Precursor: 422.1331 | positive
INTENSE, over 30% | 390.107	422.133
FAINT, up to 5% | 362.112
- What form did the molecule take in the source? [M+H]+
- Formulas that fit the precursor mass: C20H18F3N3O4 (+2.1 ppm), C17H26Cl2FN5S (-2.8 ppm), C14H19F3N7O3P (+4.5 ppm), C13H30Cl2N5O2PS (+5.5 ppm), C27H20NO2P (+6.3 ppm); 197 CHNOPSFCl formulas within 10 ppm
- Formula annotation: C20H18F3N3O4
- Formula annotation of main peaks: 390.107 C19H15F3N3O3+
- Losses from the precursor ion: CH4O (methanol) to 390.107
- Groups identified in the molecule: lactam; methoxy; aniline nitrogen; benzene ring; trifluoromethyl
- Translate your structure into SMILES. COCc1nc2cc(NC3CCN(c4cccc(OC(F)(F)F)c4)C3=O)ccc2o1
- MS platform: Bruker timsTOF Pro 2
- CE: 20 eV
- Collision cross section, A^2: 204.0
